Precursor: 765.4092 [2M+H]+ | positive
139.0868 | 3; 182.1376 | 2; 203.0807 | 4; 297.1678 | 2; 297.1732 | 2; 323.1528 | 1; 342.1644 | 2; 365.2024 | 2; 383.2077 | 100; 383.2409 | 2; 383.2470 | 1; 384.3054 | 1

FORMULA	C21H26N4O3
FRAGMENTS	383.2077 C21H27N4O3+, 203.0807 C11H11N2O2+
GROUPS	amide, lactam, benzene ring, pyrazole
SMILES	CC(C)n1cc(C2OCCC2C(=O)Nc2ccc3c(c2)CCCC(=O)N3)cn1
INSTRUMENT	Bruker timsTOF Pro 2
COLLISION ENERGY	20/40/60 eV combined
CCS	286.7
